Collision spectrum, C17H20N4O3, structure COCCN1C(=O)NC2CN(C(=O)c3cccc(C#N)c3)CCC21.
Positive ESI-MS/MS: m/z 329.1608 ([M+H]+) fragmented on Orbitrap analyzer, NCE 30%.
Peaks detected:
Ion m/z,Relative intensity [%]
113.083,92
114.091,47
125.071,19
130.028,39
137.070,20
211.087,18
234.115,22
297.134,100
